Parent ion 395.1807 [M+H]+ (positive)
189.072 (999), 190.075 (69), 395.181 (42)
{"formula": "C20H27FN2O3S", "smiles": "Cc1c(F)cccc1-c1ccc(CN2CCCC(CN(C)S(C)(=O)=O)C2)o1", "name": "N-[(1-{[5-(3-fluoro-2-methylphenyl)furan-2-yl]methyl}piperidin-3-yl)methyl]-N-methylmethanesulfonamide", "instrument": "Bruker timsTOF Pro 2", "collision_energy": "20 eV", "ccs": "194.6"}
